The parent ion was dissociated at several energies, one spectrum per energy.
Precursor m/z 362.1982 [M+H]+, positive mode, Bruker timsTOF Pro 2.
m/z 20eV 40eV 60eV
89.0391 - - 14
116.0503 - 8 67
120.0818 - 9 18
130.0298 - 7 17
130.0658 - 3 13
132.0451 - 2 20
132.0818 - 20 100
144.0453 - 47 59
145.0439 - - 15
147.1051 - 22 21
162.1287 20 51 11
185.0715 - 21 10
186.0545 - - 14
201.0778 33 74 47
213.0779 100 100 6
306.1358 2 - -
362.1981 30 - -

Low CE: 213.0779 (C11H9N4O+) most intense. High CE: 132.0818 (C9H10N+) most intense.
Assign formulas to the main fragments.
213.0779 C11H9N4O+, 201.0778 C10H9N4O+, 186.0545 C9H6N4O+, 162.1287 C11H16N+, 147.1051 C10H13N+, 132.0818 C9H10N+, 130.0658 C9H8N+, 120.0818 C8H10N+
Formula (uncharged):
C21H23N5O
Assigned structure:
CCC(C)c1ccccc1NCc1nnc2n(C)c(=O)c3ccccc3n12
Which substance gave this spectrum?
1-({[2-(butan-2-yl)phenyl]amino}methyl)-4-methyl-4H,5H-[1,2,4]triazolo[4,3-a]quinazolin-5-one
